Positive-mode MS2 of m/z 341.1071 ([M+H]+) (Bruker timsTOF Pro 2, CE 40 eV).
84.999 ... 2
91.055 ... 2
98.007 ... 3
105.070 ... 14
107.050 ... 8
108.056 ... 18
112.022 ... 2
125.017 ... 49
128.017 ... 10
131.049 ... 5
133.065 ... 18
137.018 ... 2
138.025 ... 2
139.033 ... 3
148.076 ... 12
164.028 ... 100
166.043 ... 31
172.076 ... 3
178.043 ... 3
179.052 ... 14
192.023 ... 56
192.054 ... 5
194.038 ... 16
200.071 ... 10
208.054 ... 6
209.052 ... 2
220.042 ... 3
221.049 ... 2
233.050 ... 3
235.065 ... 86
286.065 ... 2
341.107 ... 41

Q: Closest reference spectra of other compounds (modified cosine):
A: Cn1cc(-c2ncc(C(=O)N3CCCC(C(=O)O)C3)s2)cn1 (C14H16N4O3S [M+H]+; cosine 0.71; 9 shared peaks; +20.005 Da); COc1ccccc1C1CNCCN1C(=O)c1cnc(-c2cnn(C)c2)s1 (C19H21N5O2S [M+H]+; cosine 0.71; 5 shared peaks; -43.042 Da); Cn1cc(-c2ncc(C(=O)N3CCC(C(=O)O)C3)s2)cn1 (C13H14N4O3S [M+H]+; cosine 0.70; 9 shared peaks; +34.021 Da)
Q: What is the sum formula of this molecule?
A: C17H16N4O2S
Q: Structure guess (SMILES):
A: Cn1cc(-c2ncc(C(=O)N3CCOc4ccccc4C3)s2)cn1
